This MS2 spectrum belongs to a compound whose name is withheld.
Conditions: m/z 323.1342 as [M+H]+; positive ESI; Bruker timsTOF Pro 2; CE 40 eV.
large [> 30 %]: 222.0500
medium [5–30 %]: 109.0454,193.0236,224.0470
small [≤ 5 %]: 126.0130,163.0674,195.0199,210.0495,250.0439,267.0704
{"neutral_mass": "322.1264", "diagnostic_ions": "109.0454 = fluorobenzyl", "formula": "C15H19FN4OS", "rdbe": "8", "groups": "amide, aniline nitrogen, benzene ring, aryl fluoride", "smiles": "CC(C)(C)NC(=O)CNc1nnc(Cc2ccc(F)cc2)s1"}
